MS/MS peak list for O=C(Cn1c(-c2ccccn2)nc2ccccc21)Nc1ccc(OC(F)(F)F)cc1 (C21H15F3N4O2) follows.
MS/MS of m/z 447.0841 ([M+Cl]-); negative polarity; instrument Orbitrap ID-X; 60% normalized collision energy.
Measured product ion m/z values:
{194.0724, 100} <C12H8N3->,{208.0882, 78} <C13H10N3->,{206.0725, 15} <C13H8N3->,{84.9906, 14} <CF3O->,{176.0329, 9} <C7H5F3NO->,{234.0676, 6} <C14H8N3O->
